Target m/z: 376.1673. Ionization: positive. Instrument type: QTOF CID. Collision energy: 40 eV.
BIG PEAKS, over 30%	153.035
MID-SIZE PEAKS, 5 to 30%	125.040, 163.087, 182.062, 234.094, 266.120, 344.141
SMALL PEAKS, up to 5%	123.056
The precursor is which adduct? [M+H]+
Chemical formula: C19H22FN3O4
In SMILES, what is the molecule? COC1(c2nc(C3CC3)no2)CCN(Cc2ccc(C(=O)O)cc2F)CC1
